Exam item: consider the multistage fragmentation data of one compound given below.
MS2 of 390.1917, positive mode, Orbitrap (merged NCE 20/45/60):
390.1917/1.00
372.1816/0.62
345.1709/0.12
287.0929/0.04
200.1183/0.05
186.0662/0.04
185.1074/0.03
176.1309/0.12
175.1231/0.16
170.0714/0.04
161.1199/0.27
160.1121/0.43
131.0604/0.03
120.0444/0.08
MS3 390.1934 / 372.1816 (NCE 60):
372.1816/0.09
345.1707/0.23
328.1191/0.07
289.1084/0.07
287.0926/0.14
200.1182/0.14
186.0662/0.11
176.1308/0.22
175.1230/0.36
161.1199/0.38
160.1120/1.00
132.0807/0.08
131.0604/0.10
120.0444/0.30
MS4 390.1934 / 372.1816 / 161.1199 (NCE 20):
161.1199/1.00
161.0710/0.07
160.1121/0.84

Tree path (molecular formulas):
C22H24N5O2+, minus H2O gives C22H22N5O+, minus C11H7N4O gives C11H15N+
{"adduct": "[M+H]+", "formula": "C22H23N5O2", "smiles": "c1cc(Nc2ccccc2C(=O)O)nc(Nc2ccc(N3CCCCC3)cc2)n1"}
